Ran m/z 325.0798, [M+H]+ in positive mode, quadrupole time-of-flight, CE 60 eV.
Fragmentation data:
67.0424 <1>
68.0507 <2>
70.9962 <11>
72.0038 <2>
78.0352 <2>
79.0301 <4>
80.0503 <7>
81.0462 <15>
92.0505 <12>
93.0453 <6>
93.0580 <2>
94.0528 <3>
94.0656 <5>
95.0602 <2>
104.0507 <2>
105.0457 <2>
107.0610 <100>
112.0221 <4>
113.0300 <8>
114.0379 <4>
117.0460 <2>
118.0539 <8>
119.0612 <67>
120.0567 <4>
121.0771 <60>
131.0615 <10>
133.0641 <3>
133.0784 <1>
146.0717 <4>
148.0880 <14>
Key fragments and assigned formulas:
148.0880 C8H10N3+, 121.0771 C7H9N2+, 119.0612 C7H7N2+, 107.0610 C6H7N2+, 81.0462 C4H5N2+
Which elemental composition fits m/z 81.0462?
C4H5N2+
Which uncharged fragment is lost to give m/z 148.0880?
C5H7NO2S2
Predicted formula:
C13H16N4O2S2
Total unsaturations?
8
Which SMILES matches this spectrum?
c1ccnc(C2CCN(S(=O)(=O)c3sc(C)nc3C)C2)n1
